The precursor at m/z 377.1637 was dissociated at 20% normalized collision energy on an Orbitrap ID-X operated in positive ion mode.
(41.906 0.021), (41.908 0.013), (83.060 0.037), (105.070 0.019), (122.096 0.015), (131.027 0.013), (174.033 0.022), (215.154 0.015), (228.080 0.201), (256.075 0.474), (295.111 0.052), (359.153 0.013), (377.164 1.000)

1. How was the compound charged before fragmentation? [M+H]+
2. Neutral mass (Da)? 376.1569
3. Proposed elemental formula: C18H24N4O3S
4. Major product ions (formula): 295.111 C14H19N2O3S+, 256.075 C10H14N3O3S+, 228.080 C9H14N3O2S+, 83.060 C4H7N2+
5. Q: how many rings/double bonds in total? 9
6. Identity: 1-[(1-methyl-1H-imidazol-4-yl)sulfonyl]-N-(2-phenylethyl)piperidine-4-carboxamide
7. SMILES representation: Cn1cnc(S(=O)(=O)N2CCC(C(=O)NCCc3ccccc3)CC2)c1
